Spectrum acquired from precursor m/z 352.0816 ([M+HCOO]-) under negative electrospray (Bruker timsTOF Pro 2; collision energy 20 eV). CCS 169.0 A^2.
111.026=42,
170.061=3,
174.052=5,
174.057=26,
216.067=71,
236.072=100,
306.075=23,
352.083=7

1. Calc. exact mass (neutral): 307.0832
2. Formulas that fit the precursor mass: C13H13F4NO3 (+0.8 ppm), C8H17ClF3N5S (-3.7 ppm), C11H19ClN3O3P (-6.1 ppm); 54 CHNOPSFCl formulas within 10 ppm
3. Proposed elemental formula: C13H13F4NO3
4. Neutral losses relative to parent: CH2O2 (formic acid from the adduct) to 306.075
5. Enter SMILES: O=C(COc1ccccc1F)N1CCC(O)(C(F)(F)F)C1
